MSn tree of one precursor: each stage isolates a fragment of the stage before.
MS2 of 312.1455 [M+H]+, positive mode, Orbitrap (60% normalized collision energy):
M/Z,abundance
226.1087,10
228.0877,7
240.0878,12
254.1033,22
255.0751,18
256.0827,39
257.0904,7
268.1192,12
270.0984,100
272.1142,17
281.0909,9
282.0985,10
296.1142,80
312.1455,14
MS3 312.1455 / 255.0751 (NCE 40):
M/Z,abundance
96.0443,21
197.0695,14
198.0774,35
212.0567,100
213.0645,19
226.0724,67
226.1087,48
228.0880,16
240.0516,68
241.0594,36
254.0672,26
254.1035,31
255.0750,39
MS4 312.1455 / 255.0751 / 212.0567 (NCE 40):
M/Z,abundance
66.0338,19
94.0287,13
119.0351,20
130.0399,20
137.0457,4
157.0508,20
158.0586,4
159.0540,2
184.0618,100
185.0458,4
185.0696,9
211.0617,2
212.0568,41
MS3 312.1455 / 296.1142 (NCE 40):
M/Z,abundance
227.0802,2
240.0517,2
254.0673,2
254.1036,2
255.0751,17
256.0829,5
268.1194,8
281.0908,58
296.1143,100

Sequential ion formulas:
C16H18N5O2+, minus C4H9 gives C12H9N5O2+
C16H18N5O2+, minus CH4 gives C15H14N5O2+
1. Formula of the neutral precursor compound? C16H17N5O2
2. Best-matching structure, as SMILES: COc1cc(Nc2ncnc3c2ncn3C2CC2)cc(OC)c1
